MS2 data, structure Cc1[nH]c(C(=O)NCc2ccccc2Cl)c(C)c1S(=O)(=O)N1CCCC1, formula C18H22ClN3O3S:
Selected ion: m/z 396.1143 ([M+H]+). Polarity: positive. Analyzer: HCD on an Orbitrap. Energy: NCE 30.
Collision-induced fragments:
mass:
70.0651, 72.0808, 125.0154, 142.0421, 158.0273, 202.0172, 216.0580, 218.0735, 219.0813, 226.1104, 234.0683, 255.0800, 261.0790, 262.0865, 277.0743, 282.0355, 325.0411, 396.1151
Abund:
35, 100, 87, 2, 7, 4, 2, 3, 3, 11, 6, 39, 7, 2, 41, 5, 60, 7
ion:
C4H8N+, C4H10N+, C7H6Cl+, C7H9ClN+, C6H8NO2S+, -, -, -, -, -, -, C11H15N2O3S+, C14H14ClN2O+, -, -, -, C14H14ClN2O3S+, C18H23ClN3O3S+
